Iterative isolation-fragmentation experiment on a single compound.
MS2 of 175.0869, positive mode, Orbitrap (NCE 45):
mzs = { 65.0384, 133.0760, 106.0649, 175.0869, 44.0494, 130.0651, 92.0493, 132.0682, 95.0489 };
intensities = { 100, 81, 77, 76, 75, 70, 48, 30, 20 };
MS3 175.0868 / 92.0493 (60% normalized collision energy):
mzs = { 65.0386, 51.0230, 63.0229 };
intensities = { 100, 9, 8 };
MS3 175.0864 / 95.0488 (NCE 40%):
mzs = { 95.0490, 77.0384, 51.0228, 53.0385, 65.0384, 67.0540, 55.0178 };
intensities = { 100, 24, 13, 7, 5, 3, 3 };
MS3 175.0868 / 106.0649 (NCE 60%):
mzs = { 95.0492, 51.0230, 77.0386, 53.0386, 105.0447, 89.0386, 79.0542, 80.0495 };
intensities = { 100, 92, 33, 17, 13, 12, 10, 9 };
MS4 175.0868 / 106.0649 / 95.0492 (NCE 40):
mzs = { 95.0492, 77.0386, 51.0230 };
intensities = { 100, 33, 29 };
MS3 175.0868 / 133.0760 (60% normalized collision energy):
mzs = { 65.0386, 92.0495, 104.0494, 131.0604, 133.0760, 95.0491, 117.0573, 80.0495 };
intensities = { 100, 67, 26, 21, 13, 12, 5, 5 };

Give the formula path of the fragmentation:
C10H11N2O+, minus C4H5NO gives C6H6N+
C10H11N2O+, minus C3H3NO gives C7H8N+
C10H11N2O+, minus C2H2O gives C8H9N2+
adduct: [M+H]+
formula: C10H10N2O
np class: Alkaloids / Anthranilic acid alkaloids
smiles: CC1=NN(c2ccccc2)C(=O)C1
name: edaravone
